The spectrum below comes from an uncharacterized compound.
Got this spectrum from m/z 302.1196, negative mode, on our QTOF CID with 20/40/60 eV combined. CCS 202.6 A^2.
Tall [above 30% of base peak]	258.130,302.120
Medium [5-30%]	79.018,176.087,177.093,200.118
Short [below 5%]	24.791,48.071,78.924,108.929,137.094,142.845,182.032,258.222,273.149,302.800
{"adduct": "[M-H]-", "formula": "C17H18FNO3", "smiles": "O=C(O)c1ccoc1CN1CCC(Cc2ccc(F)cc2)C1", "name": "2-({3-[(4-fluorophenyl)methyl]pyrrolidin-1-yl}methyl)furan-3-carboxylic acid"}
